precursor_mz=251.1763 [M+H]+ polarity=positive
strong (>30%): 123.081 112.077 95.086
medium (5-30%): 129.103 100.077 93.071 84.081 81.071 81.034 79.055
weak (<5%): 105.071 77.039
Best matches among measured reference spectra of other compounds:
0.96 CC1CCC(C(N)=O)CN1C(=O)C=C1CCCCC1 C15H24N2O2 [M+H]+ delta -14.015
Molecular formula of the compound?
C14H22N2O2
Assign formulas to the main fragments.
129.103 C6H13N2O+, 123.081 C8H11O+, 112.077 C6H10NO+, 95.086 C7H11+, 84.081 C5H10N+
Top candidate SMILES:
C(N)(=O)C1CCCN(C(=O)C=C2CCCCC2)C1
Instrument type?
Bruker timsTOF Pro 2
Which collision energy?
40 eV
